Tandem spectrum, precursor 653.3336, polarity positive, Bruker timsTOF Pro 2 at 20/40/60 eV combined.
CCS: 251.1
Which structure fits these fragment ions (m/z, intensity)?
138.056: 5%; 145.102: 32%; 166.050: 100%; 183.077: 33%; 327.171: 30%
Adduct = [2M+H]+
Precursor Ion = C38H45N4O6+
Formula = C19H22N2O3
Groups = amide, benzene ring, pyridine
Name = 2-(4-hydroxy-6-methyl-2-oxo-1,2-dihydropyridin-1-yl)-N-(1-methyl-1,2,3,4-tetrahydronaphthalen-1-yl)acetamide
Smiles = c1cccc2c1CCCC2(C)NC(=O)Cn1c(C)cc(O)cc1=O
